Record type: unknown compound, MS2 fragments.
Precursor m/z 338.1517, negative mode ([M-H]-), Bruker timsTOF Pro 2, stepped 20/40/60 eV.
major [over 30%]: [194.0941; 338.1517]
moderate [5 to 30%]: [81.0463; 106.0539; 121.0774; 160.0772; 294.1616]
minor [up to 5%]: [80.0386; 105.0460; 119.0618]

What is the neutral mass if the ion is [M-H]-? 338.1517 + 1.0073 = 339.1590 Da.
Within 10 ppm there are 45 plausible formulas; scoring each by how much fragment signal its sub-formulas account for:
C16H22FN3O4 -1.4 ppm, 100%
C19H21N3O3 +2.0 ppm, 100%
C17H26NO4P -2.9 ppm, 100%
C9H19F2N9O3 +3.2 ppm, 100%
Parsimony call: C19H21N3O3 (+2.0 ppm, RDBE 11) beats C16H22FN3O4, which covers the fragments equally but needs more heteroatom kinds.
Observed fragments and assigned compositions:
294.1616 C18H20N3O-, loss of carbon dioxide (CO2)
194.0941 C9H12N3O2-, loss of C10H8O
160.0772 C10H10NO-, loss of C9H10N2O2
121.0774 C7H9N2-, loss of C12H11NO3
106.0539 C6H6N2-, loss of C13H14NO3
Compound: (3RS,4RS)-1-[(1R)-2,3-dihydro-1H-indene-1-carbonyl]-4-(1-methyl-1H-imidazol-5-yl)pyrrolidine-3-carboxylic acid. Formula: C19H21N3O3. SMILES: Cn1cncc1C1CN(C(=O)C2CCc3ccccc32)CC1C(=O)O.
